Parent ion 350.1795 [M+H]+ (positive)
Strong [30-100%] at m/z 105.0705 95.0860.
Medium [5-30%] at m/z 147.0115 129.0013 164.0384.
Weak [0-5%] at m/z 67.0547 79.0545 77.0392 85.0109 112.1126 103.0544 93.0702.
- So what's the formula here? C19H27NO3S
- Label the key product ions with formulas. 164.0384 C5H10NO3S+; 147.0115 C5H7O3S+; 129.0013 C5H5O2S+; 105.0705 C8H9+; 95.0860 C7H11+
- Structural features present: amide; sulfone; benzene ring
- Resolved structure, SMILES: c1cccc(C)c1C1(CNC(=O)C2CCS(=O)(=O)C2)CCCCC1
- MS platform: Bruker timsTOF Pro 2
- Collision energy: 40 eV
- Collision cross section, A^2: 183.7
